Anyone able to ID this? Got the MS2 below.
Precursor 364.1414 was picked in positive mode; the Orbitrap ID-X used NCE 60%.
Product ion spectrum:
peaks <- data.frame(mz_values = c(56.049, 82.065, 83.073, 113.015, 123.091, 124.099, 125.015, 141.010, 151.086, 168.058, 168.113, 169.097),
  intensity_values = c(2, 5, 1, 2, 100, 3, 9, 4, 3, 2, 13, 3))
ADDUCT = [M+H]+
FORMULA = C18H22ClN3O3
SMILES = CCC(NC(=O)Cc1c(C)nn(C)c1C)(C(=O)O)c1ccc(Cl)cc1
